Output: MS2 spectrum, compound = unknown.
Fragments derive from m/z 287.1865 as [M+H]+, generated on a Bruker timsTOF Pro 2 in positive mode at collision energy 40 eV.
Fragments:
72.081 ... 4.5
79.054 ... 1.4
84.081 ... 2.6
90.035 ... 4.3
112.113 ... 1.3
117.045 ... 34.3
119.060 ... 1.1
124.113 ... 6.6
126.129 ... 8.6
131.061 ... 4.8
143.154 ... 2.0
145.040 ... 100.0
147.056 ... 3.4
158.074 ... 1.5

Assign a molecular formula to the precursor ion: C16H23N4O+. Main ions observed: 145.040 C8H5N2O+; 126.129 C8H16N+; 117.045 C7H5N2+. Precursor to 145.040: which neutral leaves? C8H18N2. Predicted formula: C16H22N4O. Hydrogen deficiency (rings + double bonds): 8. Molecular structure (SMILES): CCN1CCCC(CNC(=O)c2cccc3[nH]ncc23)C1.
